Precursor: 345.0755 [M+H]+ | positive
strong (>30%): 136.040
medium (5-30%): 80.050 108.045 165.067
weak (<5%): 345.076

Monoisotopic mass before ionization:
344.0676
Possible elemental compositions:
C13H22ClFO3S2 (-0.2 ppm), C16H13ClN4O3 (+1.8 ppm), C11H13FN6O4S (-6.0 ppm), C11H15F3N2O5S (+8.3 ppm), C10H17ClF4O6 (+9.4 ppm); 119 CHNOPSFCl formulas within 10 ppm
Molecular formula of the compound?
C16H13ClN4O3
What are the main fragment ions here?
165.067 C8H9N2O2+; 136.040 C7H6NO2+; 108.045 C6H6NO+
What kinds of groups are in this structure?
amide; benzene ring; pyridine; aryl chloride
Which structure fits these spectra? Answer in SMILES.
Cc1ccc(C(=O)NCc2nc(-c3ccc(Cl)cc3)no2)c(=O)[nH]1
Substance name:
N-{[3-(4-chlorophenyl)-1,2,4-oxadiazol-5-yl]methyl}-6-methyl-2-oxo-1,2-dihydropyridine-3-carboxamide
MS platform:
Bruker timsTOF Pro 2
Collision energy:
stepped 20/40/60 eV
Collision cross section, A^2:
183.9
